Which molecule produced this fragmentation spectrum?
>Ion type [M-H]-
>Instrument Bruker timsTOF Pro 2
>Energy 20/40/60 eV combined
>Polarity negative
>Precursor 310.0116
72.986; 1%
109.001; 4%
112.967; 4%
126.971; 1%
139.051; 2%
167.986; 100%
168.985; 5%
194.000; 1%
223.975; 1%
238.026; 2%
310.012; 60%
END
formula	C9H8F3N3O4S
smiles	O=C(O)C1CCC(C(=O)Nc2nnc(C(F)(F)F)s2)O1
